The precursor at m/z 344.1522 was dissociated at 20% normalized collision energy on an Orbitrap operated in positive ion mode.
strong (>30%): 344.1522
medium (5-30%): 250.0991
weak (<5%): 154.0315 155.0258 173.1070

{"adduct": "[M+H]+", "formula": "C19H22ClN3O", "fragments": "250.0991 C14H17ClNO+; 173.1070 C11H13N2+", "smiles": "c1ccc(N2CC3CCN(Cc4cccc(OC)c4Cl)C3C2)nc1"}
